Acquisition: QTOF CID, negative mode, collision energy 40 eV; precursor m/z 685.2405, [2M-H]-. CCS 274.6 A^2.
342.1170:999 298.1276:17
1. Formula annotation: C19H21NO3S
2. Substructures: carboxylic acid, amide, benzene ring, thiophene
3. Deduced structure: CC(NC(=O)C12CCC(C(=O)O)(CC1)C2)c1cc2ccccc2s1
